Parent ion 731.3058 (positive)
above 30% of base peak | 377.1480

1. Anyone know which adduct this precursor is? [2M+Na]+
2. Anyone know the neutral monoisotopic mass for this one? 354.1580
3. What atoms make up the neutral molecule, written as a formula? C20H22N2O4
4. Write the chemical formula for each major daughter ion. 377.1480 C20H22N2NaO4+
5. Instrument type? Bruker timsTOF Pro 2
6. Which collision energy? 40 eV
7. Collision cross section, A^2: 263.4
